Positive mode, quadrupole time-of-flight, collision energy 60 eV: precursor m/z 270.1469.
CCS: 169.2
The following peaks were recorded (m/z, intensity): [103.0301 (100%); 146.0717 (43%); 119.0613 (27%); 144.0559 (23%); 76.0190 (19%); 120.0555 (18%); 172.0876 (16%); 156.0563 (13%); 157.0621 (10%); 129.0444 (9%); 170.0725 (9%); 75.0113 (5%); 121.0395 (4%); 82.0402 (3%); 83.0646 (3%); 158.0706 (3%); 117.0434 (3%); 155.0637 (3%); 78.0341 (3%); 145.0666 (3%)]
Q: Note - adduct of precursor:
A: [M+H]+
Q: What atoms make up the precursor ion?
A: C13H16N7+
Q: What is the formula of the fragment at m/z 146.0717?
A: C8H8N3+
Q: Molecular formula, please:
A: C13H15N7
Q: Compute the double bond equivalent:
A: 10
Q: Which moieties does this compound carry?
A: tertiary amine, aniline nitrogen, nitrile, pyridine, piperazine
Q: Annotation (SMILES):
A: N1(c2cc(C#N)ccn2)CCN(Cc2nc[nH]n2)CC1
